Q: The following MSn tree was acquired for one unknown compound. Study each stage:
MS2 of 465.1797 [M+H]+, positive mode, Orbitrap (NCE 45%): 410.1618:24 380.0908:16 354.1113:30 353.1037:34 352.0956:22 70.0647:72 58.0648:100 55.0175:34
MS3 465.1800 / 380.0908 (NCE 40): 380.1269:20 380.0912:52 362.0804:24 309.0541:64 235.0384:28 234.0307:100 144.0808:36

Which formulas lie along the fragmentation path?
C24H26ClN6O2+, minus C5H11N gives C19H15ClN5O2+
Formula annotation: C24H25ClN6O2. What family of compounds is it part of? Organoheterocyclic compounds > Diazinanes > Piperazines. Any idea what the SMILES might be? C=CC(=O)Nc1cccc(Oc2nc(Nc3ccc(N4CCN(C)CC4)cc3)ncc2Cl)c1.
